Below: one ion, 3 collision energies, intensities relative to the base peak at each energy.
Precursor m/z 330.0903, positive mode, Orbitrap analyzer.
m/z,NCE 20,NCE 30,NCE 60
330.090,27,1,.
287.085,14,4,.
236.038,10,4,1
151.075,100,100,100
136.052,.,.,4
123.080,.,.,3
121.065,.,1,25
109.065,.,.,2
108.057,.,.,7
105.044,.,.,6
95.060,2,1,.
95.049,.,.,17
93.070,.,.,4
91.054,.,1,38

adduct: [M+H]+
fragments: 151.075 C9H11O2+; 121.065 C8H9O+; 95.049 C6H7O+; 91.054 C7H7+
formula: C16H15N3O3S
smiles: c1(SCc2cc(OC)cc(OC)c2)nc(=O)n2ccccc2n1
